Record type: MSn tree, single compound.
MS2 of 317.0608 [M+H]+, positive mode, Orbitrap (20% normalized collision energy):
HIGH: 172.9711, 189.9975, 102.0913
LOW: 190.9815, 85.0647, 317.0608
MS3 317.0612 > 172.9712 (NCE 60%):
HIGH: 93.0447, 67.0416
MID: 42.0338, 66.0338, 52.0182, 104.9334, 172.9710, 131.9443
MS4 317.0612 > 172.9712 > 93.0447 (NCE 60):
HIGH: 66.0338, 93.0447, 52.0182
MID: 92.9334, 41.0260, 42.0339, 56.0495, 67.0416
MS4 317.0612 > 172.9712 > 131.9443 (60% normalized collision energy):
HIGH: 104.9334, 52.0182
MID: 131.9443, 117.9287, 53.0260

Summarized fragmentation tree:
C11H18BrN4O2+ -(C6H12N2O2)-> C5H6BrN2+ -(BrH)-> C5H5N2+
C11H18BrN4O2+ -(C6H12N2O2)-> C5H6BrN2+ -(C2H3N)-> C3H3BrN+
Q: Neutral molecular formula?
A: C11H17BrN4O2
Q: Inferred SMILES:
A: Cn1cc(Br)c(CNC(=O)NC2CCCOC2)n1
